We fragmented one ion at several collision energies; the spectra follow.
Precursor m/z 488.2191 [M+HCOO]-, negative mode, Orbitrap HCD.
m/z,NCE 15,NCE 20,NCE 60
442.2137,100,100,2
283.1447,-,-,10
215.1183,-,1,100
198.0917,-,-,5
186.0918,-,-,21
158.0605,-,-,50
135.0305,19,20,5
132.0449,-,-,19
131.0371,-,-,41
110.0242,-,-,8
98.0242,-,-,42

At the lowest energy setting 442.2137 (C27H28N3O3-) is the base peak; at the highest, 215.1183 (C13H15N2O-) is.
Annotate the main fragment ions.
442.2137 C27H28N3O3-, 283.1447 C17H19N2O2-, 215.1183 C13H15N2O-, 186.0918 C12H12NO-, 158.0605 C10H8NO-, 132.0449 C8H6NO-, 131.0371 C8H5NO-, 98.0242 C4H4NO2-
What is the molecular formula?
C27H29N3O3
Structure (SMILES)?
O=C1Nc2ccccc2C1C1CCN(C(=O)C2CC(=O)N(c3ccc4c(c3)CCC4)C2)CC1
